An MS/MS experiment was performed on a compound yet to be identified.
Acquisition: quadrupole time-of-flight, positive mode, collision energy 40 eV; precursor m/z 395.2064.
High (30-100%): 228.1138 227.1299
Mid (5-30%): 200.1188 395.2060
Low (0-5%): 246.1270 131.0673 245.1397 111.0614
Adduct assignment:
[M+H]+
Neutral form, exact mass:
394.1980
Calculated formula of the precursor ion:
C20H26F3N4O+
Peak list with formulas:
228.1138 C13H14N3O+, 200.1188 C12H14N3+
What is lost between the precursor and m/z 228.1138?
C7H12F3N
Which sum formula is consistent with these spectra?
C20H25F3N4O
Proposed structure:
Cc1cc(C(=O)NC2CCCC(C(F)(F)F)C2)c2nc3n(c2n1)CCCCC3
